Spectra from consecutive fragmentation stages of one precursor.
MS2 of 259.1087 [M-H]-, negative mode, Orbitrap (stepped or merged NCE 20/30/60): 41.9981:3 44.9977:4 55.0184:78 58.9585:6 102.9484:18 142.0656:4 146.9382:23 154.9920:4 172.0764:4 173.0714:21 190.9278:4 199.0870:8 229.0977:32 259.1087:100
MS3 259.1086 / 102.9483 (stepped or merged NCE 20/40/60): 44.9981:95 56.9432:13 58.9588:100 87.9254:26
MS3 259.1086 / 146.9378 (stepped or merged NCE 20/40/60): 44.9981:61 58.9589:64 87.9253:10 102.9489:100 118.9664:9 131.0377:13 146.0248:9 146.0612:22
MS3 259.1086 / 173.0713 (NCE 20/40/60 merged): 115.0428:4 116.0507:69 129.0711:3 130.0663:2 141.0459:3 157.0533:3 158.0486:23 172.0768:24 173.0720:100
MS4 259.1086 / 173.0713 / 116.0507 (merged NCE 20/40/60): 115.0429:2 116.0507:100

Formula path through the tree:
C14H15N2O3-, minus C4H6O2 gives C10H9N2O-, minus C2H3NO gives C8H6N-
Q: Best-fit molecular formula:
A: C14H16N2O3
Q: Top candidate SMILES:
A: CN1Cc2c(NC(=O)C3(C)COC3)cccc2C1=O
